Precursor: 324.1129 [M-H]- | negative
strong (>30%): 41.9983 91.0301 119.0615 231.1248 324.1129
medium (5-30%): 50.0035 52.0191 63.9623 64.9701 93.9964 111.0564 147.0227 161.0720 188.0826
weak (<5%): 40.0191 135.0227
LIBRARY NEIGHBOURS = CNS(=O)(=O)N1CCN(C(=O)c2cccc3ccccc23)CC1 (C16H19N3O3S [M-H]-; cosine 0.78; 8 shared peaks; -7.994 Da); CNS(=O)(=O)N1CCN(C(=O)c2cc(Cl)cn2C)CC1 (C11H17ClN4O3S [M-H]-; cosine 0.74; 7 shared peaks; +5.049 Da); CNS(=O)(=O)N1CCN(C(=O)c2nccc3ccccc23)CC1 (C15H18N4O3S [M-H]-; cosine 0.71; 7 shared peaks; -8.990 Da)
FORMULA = C13H19N5O3S
FRAGMENTS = 231.1248 C12H15N4O-, 119.0615 C7H7N2-, 91.0301 C5H3N2-
GROUPS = amide, sulfonamide, piperazine, pyrimidine
SMILES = CNS(=O)(=O)N1CCN(C(=O)c2ccnc(C3CC3)n2)CC1
INSTRUMENT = Orbitrap ID-X, MSn scans merged into one pseudo-MS2
COLLISION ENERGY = NCE 20/30/40/60 merged
